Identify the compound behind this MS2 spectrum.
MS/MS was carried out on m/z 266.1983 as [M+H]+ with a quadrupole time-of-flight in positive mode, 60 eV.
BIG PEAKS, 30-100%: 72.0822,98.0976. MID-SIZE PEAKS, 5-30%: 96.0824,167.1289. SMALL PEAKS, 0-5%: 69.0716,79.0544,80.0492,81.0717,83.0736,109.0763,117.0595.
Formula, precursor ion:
C13H24N5O+
Give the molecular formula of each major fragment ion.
167.1289 C8H15N4+, 109.0763 C6H9N2+, 98.0976 C6H12N+, 96.0824 C6H10N+, 83.0736 C5H9N+, 72.0822 C4H10N+, 69.0716 C5H9+
What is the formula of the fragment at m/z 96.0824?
C6H10N+
Structurally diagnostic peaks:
72.0822 = valine immonium
Neutral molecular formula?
C13H23N5O
Give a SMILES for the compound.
CC(C)C(N)C(=O)N1CCCC(Cn2cncn2)C1
